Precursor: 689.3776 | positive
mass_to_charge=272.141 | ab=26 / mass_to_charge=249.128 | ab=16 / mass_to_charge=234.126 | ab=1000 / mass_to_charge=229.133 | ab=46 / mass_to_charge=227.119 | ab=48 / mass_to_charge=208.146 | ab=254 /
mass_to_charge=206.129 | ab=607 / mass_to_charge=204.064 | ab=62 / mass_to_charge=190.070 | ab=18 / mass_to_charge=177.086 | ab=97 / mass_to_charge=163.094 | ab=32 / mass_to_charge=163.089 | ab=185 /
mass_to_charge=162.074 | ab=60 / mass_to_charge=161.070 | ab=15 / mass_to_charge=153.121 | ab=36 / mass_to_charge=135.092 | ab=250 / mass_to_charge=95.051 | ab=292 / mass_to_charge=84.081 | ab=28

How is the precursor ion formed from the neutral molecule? [2M+H]+. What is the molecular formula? C18H24N4O3. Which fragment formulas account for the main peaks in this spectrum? 208.146 C11H18N3O+; 206.129 C11H16N3O+; 204.064 C11H10NO3+; 135.092 C8H11N2+; 95.051 C6H7O+. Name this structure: (2S,3S)-2-(1,5-dimethyl-1H-pyrazol-4-yl)-1-ethyl-N-[(3-methylfuran-2-yl)methyl]-5-oxopyrrolidine-3-carboxamide. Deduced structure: c1(C)ccoc1CNC(=O)C1CC(=O)N(CC)C1c1cnn(C)c1C. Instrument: Bruker timsTOF Pro 2. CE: 60 eV. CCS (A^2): 273.8.
